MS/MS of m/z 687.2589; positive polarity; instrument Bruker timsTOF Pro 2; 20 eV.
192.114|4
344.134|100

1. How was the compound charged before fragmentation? [2M+H]+
2. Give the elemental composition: C14H16F3N5O2
3. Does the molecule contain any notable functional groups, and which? amide, piperidine, pyrazole, trifluoromethyl
4. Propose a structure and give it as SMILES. Cc1cc(C(=O)N2CCCCC2c2nnc(CC(F)(F)F)o2)[nH]n1
5. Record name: 1-(3-methyl-1H-pyrazole-5-carbonyl)-2-[5-(2,2,2-trifluoroethyl)-1,3,4-oxadiazol-2-yl]piperidine
